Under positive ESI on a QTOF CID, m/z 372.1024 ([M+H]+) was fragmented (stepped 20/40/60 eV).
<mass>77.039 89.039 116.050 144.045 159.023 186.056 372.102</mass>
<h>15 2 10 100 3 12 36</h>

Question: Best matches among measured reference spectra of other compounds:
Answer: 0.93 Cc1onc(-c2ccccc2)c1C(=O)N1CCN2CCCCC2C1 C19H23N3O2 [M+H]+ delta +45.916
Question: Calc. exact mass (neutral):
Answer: 371.0940
Question: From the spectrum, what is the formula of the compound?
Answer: C18H17N3O4S
Question: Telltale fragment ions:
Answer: 77.039 = phenyl
Question: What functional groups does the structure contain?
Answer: ester; amide; benzene ring; thiazole
Question: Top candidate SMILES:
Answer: C(=O)(OCC)c1sc(NC(=O)c2c(-c3ccccc3)noc2C)nc1C
